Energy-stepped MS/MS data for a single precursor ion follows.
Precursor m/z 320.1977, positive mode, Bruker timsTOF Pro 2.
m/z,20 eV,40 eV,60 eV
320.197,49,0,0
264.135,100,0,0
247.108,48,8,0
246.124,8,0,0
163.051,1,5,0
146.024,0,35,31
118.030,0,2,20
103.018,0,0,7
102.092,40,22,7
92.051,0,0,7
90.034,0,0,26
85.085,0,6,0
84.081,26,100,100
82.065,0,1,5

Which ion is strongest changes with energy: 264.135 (C13H18N3O3+) at the low end, 84.081 (C5H10N+) at the high end.
{"adduct": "[M+H]+", "fragments": "264.135 C13H18N3O3+, 247.108 C13H15N2O3+, 146.024 C8H4NO2+, 118.030 C7H4NO+, 102.092 C5H12NO+, 90.034 C6H4N+, 84.081 C5H10N+", "formula": "C17H25N3O3", "smiles": "CC(C)(C)NC(=O)c1cccc(NC(=O)N2CCCC(O)C2)c1"}
